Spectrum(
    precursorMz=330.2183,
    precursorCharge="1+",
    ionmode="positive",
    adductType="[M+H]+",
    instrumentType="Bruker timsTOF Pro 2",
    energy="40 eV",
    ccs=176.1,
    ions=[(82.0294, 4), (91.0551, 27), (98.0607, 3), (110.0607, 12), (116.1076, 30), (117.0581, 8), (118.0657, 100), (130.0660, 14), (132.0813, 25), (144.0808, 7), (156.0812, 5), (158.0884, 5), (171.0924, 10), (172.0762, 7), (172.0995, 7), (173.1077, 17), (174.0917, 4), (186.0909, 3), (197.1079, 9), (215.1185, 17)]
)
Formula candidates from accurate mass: C14H30F3N3S (-0.7 ppm), C10H29FN7O2P (+1.8 ppm), C19H27N3O2 (+2.1 ppm), C18H32ClNO2 (-3.4 ppm), C14H27F4N3O (+6.1 ppm); 19 CHNOPSFCl formulas within 10 ppm. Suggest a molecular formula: C19H27N3O2. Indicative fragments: 91.0551 = benzyl/tropylium. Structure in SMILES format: c1ccc(CN2CCC(CO)CC2)c(NCc2c(C)noc2C)c1. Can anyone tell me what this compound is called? {1-[(2-{[(3,5-dimethyl-1,2-oxazol-4-yl)methyl]amino}phenyl)methyl]piperidin-4-yl}methanol.
